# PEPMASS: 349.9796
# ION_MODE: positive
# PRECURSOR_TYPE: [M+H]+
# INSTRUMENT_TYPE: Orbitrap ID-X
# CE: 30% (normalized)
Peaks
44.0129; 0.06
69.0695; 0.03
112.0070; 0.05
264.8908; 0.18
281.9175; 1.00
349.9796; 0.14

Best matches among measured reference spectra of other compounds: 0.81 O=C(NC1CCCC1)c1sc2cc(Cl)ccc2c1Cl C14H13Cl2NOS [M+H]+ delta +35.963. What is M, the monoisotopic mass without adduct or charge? 348.9730. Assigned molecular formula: C12H13ClINO. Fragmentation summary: 281.9175 C7H6ClINO+, 264.8908 C7H3ClIO+, 112.0070 C6H5Cl+, 69.0695 C5H9+, 44.0129 CH2NO+. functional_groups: amide; benzene ring; aryl chloride. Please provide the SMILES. O=C(NC1CCCC1)c1cc(I)ccc1Cl.
